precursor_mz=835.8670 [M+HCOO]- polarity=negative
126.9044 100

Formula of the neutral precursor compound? C18H24I3N3O8
To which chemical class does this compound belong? Benzenoids > Benzene and substituted derivatives > Benzoic acids and derivatives
Molecule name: iopromide
In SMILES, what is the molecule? COCC(=O)Nc1c(I)c(C(=O)NCC(O)CO)c(I)c(C(=O)N(C)CC(O)CO)c1I
Instrument: Orbitrap ID-X
Energy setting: NCE 15/20/60 merged
